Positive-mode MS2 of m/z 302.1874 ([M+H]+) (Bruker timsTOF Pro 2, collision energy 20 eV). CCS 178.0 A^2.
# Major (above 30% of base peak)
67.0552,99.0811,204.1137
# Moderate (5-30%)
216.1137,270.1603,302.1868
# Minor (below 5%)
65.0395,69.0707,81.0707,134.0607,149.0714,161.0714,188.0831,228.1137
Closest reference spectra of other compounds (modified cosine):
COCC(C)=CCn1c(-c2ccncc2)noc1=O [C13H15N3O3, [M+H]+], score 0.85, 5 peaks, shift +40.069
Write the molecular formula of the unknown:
C17H23N3O2
Deduce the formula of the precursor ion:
C17H24N3O2+
Which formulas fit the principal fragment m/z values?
270.1603 C16H20N3O+; 216.1137 C12H14N3O+; 204.1137 C11H14N3O+; 188.0831 C10H10N3O+; 99.0811 C6H11O+; 69.0707 C5H9+; 67.0552 C5H7+; 65.0395 C5H5+
So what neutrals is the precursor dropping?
CH4O (methanol) to 270.1603
Notes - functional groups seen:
methoxy, aniline nitrogen, benzene ring
Connectivity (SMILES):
CCc1noc(-c2ccc(C)c(NC(COC)C3CC3)c2)n1
